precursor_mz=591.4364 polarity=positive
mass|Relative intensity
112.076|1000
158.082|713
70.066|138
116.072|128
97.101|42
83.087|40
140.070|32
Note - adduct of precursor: [2M+H]+. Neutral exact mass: 295.2147. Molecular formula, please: C17H29NO3. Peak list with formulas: 158.082 C7H12NO3+, 140.070 C7H10NO2+, 116.072 C5H10NO2+, 112.076 C6H10NO+, 97.101 C7H13+, 83.087 C6H11+, 70.066 C4H8N+. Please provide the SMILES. CC(=O)N1CCCC1C(=O)OC1CCC(C(C)(C)C)CC1. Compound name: 4-tert-butylcyclohexyl 1-acetylpyrrolidine-2-carboxylate. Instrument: Bruker timsTOF Pro 2. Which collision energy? 60 eV. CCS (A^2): 275.1.
